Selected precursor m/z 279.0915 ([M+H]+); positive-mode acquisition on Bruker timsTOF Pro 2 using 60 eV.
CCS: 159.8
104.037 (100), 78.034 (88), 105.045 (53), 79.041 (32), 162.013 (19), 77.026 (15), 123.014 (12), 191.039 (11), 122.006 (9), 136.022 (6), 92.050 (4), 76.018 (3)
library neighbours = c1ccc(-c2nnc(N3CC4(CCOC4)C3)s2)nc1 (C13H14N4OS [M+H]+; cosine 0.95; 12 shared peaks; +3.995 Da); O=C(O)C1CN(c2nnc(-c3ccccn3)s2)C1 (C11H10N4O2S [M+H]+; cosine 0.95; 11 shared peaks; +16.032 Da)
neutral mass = 278.0837
formula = C12H14N4O2S
fragments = 191.039 C8H7N4S+; 162.013 C7H4N3S+; 79.041 C5H5N+; 78.034 C5H4N+; 77.026 C5H3N+
smiles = C(CC)N(CC(=O)O)c1nnc(-c2ccccn2)s1
